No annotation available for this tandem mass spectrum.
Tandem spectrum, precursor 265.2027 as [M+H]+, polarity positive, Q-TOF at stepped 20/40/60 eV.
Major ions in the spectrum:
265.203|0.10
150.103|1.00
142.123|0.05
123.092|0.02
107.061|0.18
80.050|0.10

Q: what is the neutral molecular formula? C14H24N4O. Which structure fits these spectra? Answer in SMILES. Cc1cnc(C)c(NCCN2CCOC(C)(C)C2)n1.
